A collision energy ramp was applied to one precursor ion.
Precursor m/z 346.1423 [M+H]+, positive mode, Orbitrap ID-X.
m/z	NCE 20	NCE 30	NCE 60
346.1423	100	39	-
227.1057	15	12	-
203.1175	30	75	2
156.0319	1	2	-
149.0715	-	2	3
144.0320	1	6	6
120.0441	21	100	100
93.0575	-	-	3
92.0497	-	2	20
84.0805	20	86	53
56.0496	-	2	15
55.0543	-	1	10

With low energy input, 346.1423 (C17H21ClN5O+) is the prominent product ion; with high energy input, 120.0441 (C7H6NO+) is.
FORMULA	C17H20ClN5O
SMILES	CN(c1ncc(Cl)cn1)C1CCN(C(=O)Cc2cccnc2)CC1
